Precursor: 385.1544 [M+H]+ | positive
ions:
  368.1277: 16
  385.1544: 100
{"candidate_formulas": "C24H20N2O3 (-0.7 ppm), C19H21ClN6O (+1.5 ppm), C11H25ClN8O3S (+3.2 ppm); 58 CHNOPSFCl formulas within 5 ppm", "formula": "C24H20N2O3", "fragments": "368.1277 C24H18NO3+", "smiles": "CCOc1cccc2cc(C(N)=O)c(=Nc3ccc(-c4ccccc4)cc3)oc12", "instrument": "Orbitrap ID-X", "collision_energy": "NCE 20%"}
